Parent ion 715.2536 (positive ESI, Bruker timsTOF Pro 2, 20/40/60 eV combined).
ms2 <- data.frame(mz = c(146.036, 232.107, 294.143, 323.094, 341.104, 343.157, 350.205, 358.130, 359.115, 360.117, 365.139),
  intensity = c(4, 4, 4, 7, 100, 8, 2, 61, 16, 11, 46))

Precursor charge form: [2M+H]+. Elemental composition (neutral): C20H15N5O2. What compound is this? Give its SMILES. NC(=O)c1cnn2c(C(=O)Nc3ccccc3-c3ccccc3)ccnc12.
